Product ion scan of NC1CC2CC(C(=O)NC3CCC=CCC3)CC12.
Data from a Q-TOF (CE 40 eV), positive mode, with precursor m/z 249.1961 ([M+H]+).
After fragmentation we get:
67.055(11) "C5H7+"
77.039(17) "C6H5+"
78.048(7) "C6H6+"
91.055(16) "C7H7+"
93.071(30) "C7H9+"
95.048(5) "C6H7O+"
95.086(100) "C7H11+"
96.047(6) "C5H6NO+"
110.061(4) "C6H8NO+"
112.111(3) "C7H14N+"
121.065(16) "C8H9O+"
138.091(6) "C8H12NO+"
